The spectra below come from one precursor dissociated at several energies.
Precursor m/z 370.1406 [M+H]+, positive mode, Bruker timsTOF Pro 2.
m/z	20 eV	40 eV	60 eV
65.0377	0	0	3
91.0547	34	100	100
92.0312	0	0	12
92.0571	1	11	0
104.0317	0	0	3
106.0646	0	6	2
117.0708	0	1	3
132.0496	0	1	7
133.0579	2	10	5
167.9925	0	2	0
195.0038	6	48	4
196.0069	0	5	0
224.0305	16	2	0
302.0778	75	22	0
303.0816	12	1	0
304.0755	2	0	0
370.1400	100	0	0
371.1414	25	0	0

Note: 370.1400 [C17H22F2N3O2S+] is the top peak at low CE, replaced by 91.0547 [C7H7+] once the energy is high.
Question: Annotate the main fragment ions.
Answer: 302.0778 C12H14F2N3O2S+; 195.0038 C5H5F2N2O2S+; 91.0547 C7H7+
Question: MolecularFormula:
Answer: C17H21F2N3O2S
Question: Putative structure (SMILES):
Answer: CC(C1CC1)N(Cc1ccccc1)S(=O)(=O)c1cnn(CC(F)F)c1
Question: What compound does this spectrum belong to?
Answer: N-benzyl-N-(1-cyclopropylethyl)-1-(2,2-difluoroethyl)-1H-pyrazole-4-sulfonamide
